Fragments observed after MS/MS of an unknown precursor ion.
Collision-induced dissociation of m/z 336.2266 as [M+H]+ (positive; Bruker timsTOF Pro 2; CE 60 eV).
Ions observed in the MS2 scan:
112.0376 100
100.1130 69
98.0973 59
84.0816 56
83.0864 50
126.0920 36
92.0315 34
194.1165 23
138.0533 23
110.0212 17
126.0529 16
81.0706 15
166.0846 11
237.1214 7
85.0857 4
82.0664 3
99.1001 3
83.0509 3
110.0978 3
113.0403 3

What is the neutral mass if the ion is [M+H]+? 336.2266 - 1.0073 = 335.2193 Da.
How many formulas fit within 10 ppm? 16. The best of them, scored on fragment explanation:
C16H28F3N3O +2.6 ppm, 97%
C14H25N9O +3.3 ppm, 92%
C13H29N5O5 +7.3 ppm, 73%
C15H30FN3O4 -8.1 ppm, 68%
C14H25N9O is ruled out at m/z 92.0315, a fragment that C16H28F3N3O explains as C3H4F2N+.
C16H28F3N3O (+2.6 ppm, RDBE 3) gives the best fit to the product ions.
Fragment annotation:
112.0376 C3H5F3N+, loss of C13H24N2O
100.1130 C6H14N+, loss of C10H15F3N2O
98.0973 C6H12N+, loss of C10H17F3N2O
84.0816 C5H10N+, loss of C11H19F3N2O; tetrahydropyridinium (piperidine type)
83.0864 C6H11+, loss of C10H18F3N3O
Annotated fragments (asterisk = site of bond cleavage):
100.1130 *N1CCCC(C)C1
98.0973 *N1CCCC(C)C1
83.0864 *CCCC(C)C*
Compound: 3-methyl-N-{2-[1-(2,2,2-trifluoroethyl)piperidin-4-yl]ethyl}piperidine-1-carboxamide. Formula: C16H28F3N3O. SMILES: CC1CCCN(C(=O)NCCC2CCN(CC(F)(F)F)CC2)C1.
